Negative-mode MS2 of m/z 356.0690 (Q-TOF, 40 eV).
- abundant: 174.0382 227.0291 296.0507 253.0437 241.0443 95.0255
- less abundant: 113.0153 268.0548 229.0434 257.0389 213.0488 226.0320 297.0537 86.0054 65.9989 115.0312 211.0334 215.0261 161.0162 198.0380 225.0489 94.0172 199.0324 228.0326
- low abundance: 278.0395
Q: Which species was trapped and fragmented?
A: [M-H]-
Q: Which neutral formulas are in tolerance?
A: C15H14F3N3O2S (+1.1 ppm), C12H13ClF5N5 (-4.7 ppm), C8H15F4N3O8 (-9.1 ppm); 116 CHNOPSFCl formulas within 10 ppm
Q: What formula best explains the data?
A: C15H14F3N3O2S
Q: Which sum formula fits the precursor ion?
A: C15H13F3N3O2S-
Q: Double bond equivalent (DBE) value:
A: 9
Q: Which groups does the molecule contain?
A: amide, pyridine, thiophene, trifluoromethyl
Q: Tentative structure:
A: Cc1nc(-c2cccs2)ccc1C(=O)NCC(=O)NCC(F)(F)F
